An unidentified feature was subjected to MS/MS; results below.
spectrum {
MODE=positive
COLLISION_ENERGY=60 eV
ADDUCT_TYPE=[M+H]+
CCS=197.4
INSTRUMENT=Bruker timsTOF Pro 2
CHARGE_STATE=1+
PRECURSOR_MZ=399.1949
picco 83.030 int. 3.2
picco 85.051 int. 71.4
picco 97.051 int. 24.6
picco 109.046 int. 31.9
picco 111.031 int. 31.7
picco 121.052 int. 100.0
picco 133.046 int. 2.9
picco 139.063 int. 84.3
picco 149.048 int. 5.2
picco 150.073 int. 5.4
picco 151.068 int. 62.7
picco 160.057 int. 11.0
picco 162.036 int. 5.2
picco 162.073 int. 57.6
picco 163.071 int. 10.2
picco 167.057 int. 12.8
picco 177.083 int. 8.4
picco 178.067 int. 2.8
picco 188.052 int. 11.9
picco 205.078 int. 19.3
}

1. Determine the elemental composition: C20H23FN6O2
2. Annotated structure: c1cc(F)c(C)cc1-c1noc(CCC(=O)Nc2ncn(C3CCCCC3)n2)n1
